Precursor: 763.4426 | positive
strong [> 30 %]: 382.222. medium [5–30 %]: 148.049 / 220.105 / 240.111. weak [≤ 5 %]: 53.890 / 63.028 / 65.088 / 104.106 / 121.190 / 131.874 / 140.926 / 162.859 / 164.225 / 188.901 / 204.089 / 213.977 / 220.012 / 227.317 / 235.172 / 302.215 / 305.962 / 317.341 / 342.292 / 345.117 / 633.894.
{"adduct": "[2M+H]+", "formula": "C21H27N5O2", "smiles": "NC1CN(C(=O)c2cc3n(n2)CC2(CCNCC2)OC3)CC1c1ccccc1", "instrument": "Bruker timsTOF Pro 2", "collision_energy": "20/40/60 eV combined", "ccs": "286.8"}
